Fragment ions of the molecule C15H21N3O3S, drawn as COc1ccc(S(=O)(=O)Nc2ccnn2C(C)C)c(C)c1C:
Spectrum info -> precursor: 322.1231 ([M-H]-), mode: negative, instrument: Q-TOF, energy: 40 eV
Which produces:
107.0481 [17]
119.0496 [19] "C8H7O-"
120.0574 [77]
136.0528 [57]
159.0688 [100]
166.0087 [18]
184.0198 [35]
185.0598 [17]
199.0430 [21] "C9H11O3S-"
200.0824 [32]
201.0891 [17]
228.1138 [20]
243.1367 [47]
292.0756 [30] "C13H14N3O3S-"
307.0989 [28] "C14H17N3O3S-"
322.1223 [14] "C15H20N3O3S-"
Collision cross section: 186.7
